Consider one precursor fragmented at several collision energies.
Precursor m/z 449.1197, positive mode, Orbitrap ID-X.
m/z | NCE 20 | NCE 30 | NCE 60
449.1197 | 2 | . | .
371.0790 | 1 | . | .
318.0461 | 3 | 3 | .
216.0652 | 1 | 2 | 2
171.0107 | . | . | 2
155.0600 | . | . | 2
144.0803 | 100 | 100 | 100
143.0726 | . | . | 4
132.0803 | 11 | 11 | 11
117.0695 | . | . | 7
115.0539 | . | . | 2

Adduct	[M+H]+
Fragments	144.0803 C10H10N+, 132.0803 C9H10N+
Formula	C21H24N2O5S2
Smiles	COc1ccc(S(=O)(=O)C2CS(=O)(=O)CC2NCCc2c[nH]c3ccccc23)cc1
